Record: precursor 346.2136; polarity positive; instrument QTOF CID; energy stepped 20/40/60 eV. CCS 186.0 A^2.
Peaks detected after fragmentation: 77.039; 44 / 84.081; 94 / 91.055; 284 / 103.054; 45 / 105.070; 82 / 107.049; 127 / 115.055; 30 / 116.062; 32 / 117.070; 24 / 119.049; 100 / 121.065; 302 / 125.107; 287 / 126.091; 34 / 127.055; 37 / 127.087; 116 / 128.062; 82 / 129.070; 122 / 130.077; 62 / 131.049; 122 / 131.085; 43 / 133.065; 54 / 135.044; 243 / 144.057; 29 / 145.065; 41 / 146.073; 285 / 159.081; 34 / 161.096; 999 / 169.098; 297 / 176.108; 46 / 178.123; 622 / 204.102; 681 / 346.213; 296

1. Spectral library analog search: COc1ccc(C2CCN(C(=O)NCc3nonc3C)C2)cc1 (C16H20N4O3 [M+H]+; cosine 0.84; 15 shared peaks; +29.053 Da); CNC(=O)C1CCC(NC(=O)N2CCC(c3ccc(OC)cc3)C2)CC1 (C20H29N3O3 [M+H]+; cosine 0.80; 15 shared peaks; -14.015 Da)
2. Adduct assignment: [M+H]+
3. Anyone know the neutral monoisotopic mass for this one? 345.2052
4. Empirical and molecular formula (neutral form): C19H27N3O3
5. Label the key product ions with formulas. 204.102 C12H14NO2+, 178.123 C11H16NO+, 161.096 C11H13O+
6. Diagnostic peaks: 91.055 = benzyl/tropylium
7. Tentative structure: COc1ccc(C2CCN(C(=O)NC3CCN(C(C)=O)CC3)C2)cc1
